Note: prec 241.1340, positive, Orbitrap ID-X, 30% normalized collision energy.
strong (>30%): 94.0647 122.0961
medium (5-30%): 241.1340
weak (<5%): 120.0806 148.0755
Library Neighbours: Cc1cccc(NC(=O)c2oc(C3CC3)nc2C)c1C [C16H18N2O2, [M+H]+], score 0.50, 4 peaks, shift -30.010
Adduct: [M+H]+
Formula: C15H16N2O
Class: N-phenylureas
Name: INH14
Smiles: CCc1ccc(NC(=O)Nc2ccccc2)cc1
